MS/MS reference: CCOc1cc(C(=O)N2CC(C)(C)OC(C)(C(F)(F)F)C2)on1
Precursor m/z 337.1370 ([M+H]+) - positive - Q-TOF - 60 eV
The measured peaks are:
ms2 = [
    (68.998,12),
    (74.004,5),
    (84.009,4),
    (84.081,16),
    (98.024,4),
    (112.003,100),
    (140.035,11)
]
Collision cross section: 173.3
